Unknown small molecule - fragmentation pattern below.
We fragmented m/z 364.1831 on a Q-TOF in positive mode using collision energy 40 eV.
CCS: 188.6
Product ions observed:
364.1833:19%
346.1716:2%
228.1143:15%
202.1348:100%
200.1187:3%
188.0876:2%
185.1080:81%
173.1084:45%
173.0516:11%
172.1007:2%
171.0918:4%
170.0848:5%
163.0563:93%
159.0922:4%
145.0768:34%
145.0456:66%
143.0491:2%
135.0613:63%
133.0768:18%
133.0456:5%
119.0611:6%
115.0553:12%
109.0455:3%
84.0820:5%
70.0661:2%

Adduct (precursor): [M+H]+. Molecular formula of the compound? C22H22FN3O. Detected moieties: amide; benzene ring; piperidine; imidazole; aryl fluoride. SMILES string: O=C(C1CC1c1ccc(F)cc1)N1CCCC(c2nc3ccccc3[nH]2)C1. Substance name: 2-{1-[2-(4-fluorophenyl)cyclopropanecarbonyl]piperidin-3-yl}-1H-1,3-benzodiazole.
